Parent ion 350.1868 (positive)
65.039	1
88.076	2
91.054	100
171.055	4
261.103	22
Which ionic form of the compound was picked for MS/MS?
[M+H]+
Best-fit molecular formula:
C21H23N3O2
What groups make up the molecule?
amide, alcohol, benzene ring, pyrazole
Candidate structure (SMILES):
CCN(CCO)C(=O)c1cn(Cc2ccccc2)nc1-c1ccccc1
Which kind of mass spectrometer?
Bruker timsTOF Pro 2
Collision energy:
40 eV
Collision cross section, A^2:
187.3
